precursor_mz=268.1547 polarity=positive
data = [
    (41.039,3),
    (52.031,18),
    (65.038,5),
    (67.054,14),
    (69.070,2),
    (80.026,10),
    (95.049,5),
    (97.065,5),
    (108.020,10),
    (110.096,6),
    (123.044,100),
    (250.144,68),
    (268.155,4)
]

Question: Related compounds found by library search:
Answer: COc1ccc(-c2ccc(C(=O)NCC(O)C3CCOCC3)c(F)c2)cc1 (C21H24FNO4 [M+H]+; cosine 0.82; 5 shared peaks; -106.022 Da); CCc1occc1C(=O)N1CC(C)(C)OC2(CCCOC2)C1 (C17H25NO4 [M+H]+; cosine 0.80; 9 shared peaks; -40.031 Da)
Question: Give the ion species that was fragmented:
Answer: [M+H]+
Question: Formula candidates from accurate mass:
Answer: C14H21NO4 (+1.4 ppm), C12H23F2NOS (+2.2 ppm), C11H22FNO5 (-2.9 ppm), C15H17N5 (-3.6 ppm), C9H22ClN5O2 (+4.6 ppm); 6 CHNOPSFCl formulas within 5 ppm
Question: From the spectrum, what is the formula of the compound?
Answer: C14H21NO4
Question: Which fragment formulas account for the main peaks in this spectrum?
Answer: 250.144 C14H20NO3+; 123.044 C7H7O2+; 110.096 C7H12N+; 108.020 C6H4O2+; 80.026 C5H4O+; 67.054 C5H7+; 65.038 C5H5+; 52.031 C4H4+
Question: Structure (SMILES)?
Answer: CN(CC1(O)CCOCC1)C(=O)c1ccoc1CC
Question: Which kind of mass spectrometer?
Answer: Orbitrap ID-X, MSn scans merged into one pseudo-MS2
Question: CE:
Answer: NCE 15/20/40/60 merged
